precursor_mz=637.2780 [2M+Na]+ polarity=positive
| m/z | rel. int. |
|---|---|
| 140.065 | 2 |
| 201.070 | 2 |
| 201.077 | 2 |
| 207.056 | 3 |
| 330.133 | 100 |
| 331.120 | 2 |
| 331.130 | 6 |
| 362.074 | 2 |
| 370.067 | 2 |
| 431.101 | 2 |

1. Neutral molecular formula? C17H17N5O
2. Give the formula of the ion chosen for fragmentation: C34H34N10NaO2+
3. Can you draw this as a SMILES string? O=C(NCc1nnc2n1CCCC2)c1nccc2ccccc12
4. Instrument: Bruker timsTOF Pro 2
5. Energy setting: 60 eV
6. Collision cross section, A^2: 244.3
